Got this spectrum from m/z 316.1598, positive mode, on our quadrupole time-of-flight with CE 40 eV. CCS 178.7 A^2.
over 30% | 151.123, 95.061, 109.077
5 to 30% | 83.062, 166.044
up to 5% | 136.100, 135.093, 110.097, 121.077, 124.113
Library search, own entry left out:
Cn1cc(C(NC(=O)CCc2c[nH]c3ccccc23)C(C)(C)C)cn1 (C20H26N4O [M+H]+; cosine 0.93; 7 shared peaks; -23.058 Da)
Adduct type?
[M+H]+
Formula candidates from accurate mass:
C16H21N5S (+2.4 ppm), C10H23F2N5O2S (-4.9 ppm), C9H22FN5O6 (-9.2 ppm), C16H18FN5O (+9.5 ppm); 31 CHNOPSFCl formulas within 10 ppm
What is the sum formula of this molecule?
C16H21N5S
Annotate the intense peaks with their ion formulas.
166.044 C7H8N3S+; 151.123 C9H15N2+; 136.100 C8H12N2+; 95.061 C5H7N2+; 83.062 C4H7N2+
Deduced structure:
Cc1csc2ncnc(NC(c3cnn(C)c3)C(C)(C)C)c12
